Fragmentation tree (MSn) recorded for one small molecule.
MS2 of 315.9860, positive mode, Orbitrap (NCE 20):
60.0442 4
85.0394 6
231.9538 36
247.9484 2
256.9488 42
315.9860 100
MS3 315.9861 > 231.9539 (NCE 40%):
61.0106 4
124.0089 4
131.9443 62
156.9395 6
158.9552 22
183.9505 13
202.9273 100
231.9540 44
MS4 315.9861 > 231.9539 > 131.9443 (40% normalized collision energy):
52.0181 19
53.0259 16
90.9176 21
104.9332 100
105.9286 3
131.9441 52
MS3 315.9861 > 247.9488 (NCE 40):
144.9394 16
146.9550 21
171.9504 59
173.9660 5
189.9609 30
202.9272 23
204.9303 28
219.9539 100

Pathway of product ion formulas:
C9H11BrN5OS+ -(C3H4N2O)-> C6H7BrN3S+
{"adduct": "[M+H]+", "formula": "C9H10BrN5OS", "smiles": "CSc1ncc(Br)c(NCc2nnc(C)o2)n1"}
